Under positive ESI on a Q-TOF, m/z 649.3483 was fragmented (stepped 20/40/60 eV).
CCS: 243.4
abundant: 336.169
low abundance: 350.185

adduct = [2M+Na]+
formula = C18H23N3O2
fragments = 336.169 C18H23N3NaO2+
